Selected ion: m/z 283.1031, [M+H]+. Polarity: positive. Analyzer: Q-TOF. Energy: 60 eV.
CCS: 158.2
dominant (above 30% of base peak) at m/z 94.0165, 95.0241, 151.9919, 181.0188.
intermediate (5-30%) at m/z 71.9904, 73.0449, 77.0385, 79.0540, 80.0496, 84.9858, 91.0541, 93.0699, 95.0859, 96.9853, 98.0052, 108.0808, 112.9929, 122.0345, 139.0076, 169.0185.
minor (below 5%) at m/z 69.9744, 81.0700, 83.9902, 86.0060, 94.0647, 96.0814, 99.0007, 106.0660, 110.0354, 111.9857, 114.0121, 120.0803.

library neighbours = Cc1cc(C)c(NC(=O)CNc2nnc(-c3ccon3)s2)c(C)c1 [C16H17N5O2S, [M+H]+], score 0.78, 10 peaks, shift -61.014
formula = C12H15FN4OS
precursor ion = C12H16FN4OS+
rdbe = 7
smiles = FCCC1CCCN(c2nnc(-c3ccon3)s2)C1
